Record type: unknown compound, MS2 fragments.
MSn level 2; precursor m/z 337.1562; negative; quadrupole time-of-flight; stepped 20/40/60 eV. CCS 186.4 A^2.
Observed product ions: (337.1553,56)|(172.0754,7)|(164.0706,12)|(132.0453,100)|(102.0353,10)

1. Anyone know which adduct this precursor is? [M-H]-
2. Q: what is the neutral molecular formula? C20H22N2O3
3. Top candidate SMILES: COCc1ccccc1C(=O)NC1CC(=O)N(Cc2ccccc2)C1
4. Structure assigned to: N-(1-benzyl-5-oxopyrrolidin-3-yl)-2-(methoxymethyl)benzamide
